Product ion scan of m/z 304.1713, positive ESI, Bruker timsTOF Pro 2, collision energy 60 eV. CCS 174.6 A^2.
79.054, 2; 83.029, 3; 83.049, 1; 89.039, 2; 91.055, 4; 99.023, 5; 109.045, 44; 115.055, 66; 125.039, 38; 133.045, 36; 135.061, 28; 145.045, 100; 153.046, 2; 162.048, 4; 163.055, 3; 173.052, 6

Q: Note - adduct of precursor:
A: [M+H]+
Q: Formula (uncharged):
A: C18H22FNO2
Q: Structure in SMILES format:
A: CC1(C)C(NC(=O)C2CC2c2ccc(F)cc2)C2CCOC21
Q: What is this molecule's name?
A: N-{7,7-dimethyl-2-oxabicyclo[3.2.0]heptan-6-yl}-2-(4-fluorophenyl)cyclopropane-1-carboxamide
